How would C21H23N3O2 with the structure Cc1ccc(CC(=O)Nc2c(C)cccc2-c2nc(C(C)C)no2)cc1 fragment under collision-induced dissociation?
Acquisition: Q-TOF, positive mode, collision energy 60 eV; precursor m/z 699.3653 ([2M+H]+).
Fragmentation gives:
m/z (Th),Relative intensity
218.130,999
105.071,372
149.073,298
134.061,139
175.124,47
106.078,27
Ion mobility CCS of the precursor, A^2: 250.8
